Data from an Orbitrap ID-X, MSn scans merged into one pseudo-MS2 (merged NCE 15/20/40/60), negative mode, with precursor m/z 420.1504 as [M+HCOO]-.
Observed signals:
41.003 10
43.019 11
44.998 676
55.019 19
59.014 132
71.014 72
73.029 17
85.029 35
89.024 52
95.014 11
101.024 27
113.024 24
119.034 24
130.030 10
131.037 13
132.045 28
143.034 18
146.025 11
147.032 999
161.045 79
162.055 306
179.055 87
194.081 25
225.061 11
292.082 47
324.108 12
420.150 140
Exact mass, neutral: 375.1529. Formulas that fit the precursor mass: C11H26ClN5O7 (+0.3 ppm), C10H26N5O8P (+0.8 ppm), C16H25NO9 (-2.0 ppm), C10H21ClF3N9O (+3.3 ppm), C17H29NO4S2 (-4.3 ppm); 40 CHNOPSFCl formulas within 5 ppm. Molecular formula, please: C16H25NO9. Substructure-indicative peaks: 59.014 = acetate or sugar cross-ring ion. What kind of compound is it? Organic oxygen compounds / Organooxygen compounds. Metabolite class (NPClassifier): Amino acids and Peptides > Amino acid glycosides > Cyanogenic glycosides. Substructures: alcohol; methoxy; nitrile; glycoside. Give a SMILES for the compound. COC1CC(OC2OC(CO)C(O)C(O)C2O)C(=CC#N)C(O)C1OC. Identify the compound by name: Simmondsin. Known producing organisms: Simmondsia chinensis.
